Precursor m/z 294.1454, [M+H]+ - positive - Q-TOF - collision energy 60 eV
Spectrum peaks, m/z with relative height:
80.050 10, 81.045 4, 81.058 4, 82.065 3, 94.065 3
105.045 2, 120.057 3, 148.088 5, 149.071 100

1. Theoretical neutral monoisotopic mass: 293.1376
2. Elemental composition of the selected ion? C14H20N3O4+
3. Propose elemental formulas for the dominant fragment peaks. 149.071 C8H9N2O+, 148.088 C8H10N3+, 120.057 C6H6N3+, 94.065 C6H8N+, 81.058 C5H7N+, 81.045 C4H5N2+, 80.050 C5H6N+
4. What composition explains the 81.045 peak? C4H5N2+
5. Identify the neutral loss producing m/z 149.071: C6H11NO3
6. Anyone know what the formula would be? C14H19N3O4
7. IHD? 7
8. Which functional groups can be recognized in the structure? carboxylic acid, amide, pyrazole
9. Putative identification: 2-[3-(5-cyclopropyl-1-methyl-1H-pyrazole-3-amido)oxolan-3-yl]acetic acid
10. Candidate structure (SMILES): Cn1nc(C(=O)NC2(CC(=O)O)CCOC2)cc1C1CC1
